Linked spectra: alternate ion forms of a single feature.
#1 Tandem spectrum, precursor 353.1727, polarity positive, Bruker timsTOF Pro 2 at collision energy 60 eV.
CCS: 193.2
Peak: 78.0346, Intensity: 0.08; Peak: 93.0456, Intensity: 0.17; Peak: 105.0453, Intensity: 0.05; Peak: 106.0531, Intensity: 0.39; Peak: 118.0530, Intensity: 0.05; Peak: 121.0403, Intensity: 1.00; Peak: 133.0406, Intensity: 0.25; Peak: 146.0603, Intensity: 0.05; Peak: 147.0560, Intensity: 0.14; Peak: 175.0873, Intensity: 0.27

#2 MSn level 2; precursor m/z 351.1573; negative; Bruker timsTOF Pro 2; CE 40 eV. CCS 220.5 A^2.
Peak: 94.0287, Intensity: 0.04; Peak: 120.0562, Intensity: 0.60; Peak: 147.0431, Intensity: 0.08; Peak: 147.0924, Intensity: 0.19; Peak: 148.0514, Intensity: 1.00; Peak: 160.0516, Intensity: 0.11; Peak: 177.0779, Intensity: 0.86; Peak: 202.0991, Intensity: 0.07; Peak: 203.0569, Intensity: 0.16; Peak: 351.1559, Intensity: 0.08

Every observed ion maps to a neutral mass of 352.1654 from 353.1727 as [M+H]+, 352.1646 from 351.1573 as [M-H]-.
- Based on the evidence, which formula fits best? C18H20N6O2
- For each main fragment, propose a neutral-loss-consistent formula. from the [M-H]- precursor, 203.0569 C9H7N4O2-, 177.0779 C8H9N4O-, 148.0514 C7H6N3O-, 147.0924 C9H11N2-, 120.0562 C6H6N3-
- Which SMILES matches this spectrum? O=C(NCCc1nnc(-c2ccco2)[nH]1)c1ccc(NCC2CC2)nc1
- What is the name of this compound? 6-[(cyclopropylmethyl)amino]-N-{2-[5-(furan-2-yl)-4H-1,2,4-triazol-3-yl]ethyl}pyridine-3-carboxamide
